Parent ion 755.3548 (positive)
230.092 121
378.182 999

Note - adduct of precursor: [2M+H]+
Write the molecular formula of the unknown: C22H23N3O3
Give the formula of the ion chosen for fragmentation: C44H47N6O6+
Label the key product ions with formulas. 378.182 C22H24N3O3+, 230.092 C12H12N3O2+
What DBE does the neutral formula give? 13
Substructures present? amide, methoxy, benzene ring, pyrazole
Molecular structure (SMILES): COc1cccc(-c2cc(C(=O)NCC3CCOC3c3ccccc3)[nH]n2)c1
Name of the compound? 3-(3-methoxyphenyl)-N-{[(2R,3S)-2-phenyloxolan-3-yl]methyl}-1H-pyrazole-5-carboxamide
Which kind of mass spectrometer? Bruker timsTOF Pro 2
Collision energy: 20 eV
CCS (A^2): 282.0
